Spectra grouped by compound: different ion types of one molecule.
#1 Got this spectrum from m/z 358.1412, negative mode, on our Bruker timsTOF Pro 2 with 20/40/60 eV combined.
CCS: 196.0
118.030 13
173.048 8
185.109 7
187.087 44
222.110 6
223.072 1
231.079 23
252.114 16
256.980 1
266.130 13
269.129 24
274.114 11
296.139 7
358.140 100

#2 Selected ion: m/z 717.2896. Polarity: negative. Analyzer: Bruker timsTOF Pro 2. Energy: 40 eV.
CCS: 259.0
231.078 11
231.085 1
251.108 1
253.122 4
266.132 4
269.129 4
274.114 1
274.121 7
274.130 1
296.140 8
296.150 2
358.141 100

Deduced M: 359.1485 from 358.1412 as [M-H]-; 359.1484 from 717.2896 as [2M-H]-.
Formula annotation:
C18H21N3O5
Peak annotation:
from the [2M-H]- precursor, 358.141 C18H20N3O5-; 296.140 C17H18N3O2-; 274.121 C14H16N3O3-; 269.129 C16H17N2O2-; 266.132 C16H16N3O-
Which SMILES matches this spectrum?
c1cccc(-c2nc(C(C)C)no2)c1C(=O)N1CCOC(CC(=O)O)C1
